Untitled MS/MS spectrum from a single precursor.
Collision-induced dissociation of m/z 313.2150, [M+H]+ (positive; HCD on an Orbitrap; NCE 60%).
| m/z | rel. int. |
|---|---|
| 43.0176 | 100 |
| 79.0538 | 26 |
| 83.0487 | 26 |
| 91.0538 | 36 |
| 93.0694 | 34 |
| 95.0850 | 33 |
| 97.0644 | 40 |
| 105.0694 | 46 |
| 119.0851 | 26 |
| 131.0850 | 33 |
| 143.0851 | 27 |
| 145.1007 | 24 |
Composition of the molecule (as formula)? C21H28O2. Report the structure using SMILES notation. CC(=O)C1CCC2C3C=CC4=CC(=O)CCC4(C)C3CCC12C. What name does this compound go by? Pregna-4,6-diene-3,20-dione.
